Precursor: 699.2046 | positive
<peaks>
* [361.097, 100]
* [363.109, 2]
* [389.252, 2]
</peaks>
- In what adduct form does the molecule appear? [2M+Na]+
- Formula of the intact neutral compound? C16H16F2N2O4
- Instrument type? Bruker timsTOF Pro 2
- CE: stepped 20/40/60 eV
- Collision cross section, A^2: 250.8
